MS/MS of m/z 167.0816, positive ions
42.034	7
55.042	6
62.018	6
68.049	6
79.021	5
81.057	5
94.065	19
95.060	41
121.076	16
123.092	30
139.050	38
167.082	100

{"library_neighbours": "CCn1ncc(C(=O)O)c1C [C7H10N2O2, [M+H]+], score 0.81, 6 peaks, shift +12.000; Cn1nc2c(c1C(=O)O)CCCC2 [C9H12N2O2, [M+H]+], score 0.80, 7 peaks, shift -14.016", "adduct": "[M+H]+", "formula": "C8H10N2O2", "fragments": "139.050 C6H7N2O2+, 123.092 C7H11N2+, 95.060 C5H7N2+", "smiles": "C1CCc2c1nn(C)c2C(=O)O", "instrument": "Orbitrap ID-X, MSn scans merged into one pseudo-MS2", "collision_energy": "merged NCE 20/40/45/60"}
